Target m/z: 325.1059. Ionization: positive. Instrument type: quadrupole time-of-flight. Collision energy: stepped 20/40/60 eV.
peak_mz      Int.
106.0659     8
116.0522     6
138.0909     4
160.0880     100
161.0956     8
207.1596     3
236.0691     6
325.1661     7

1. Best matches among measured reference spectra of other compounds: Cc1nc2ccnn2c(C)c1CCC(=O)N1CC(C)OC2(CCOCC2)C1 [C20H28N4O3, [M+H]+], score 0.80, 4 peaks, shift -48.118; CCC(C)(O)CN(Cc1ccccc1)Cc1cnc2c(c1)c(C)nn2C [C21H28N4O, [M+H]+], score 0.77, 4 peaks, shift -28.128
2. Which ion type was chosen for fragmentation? [M+K]+
3. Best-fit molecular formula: C15H18N4O2
4. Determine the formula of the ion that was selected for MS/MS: C15H18KN4O2+
5. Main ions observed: 160.0880 C9H10N3+
6. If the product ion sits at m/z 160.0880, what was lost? C6H8KNO2
7. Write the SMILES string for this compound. CCCC(=O)NCC(=O)Nc1ccn(-c2ccccc2)n1
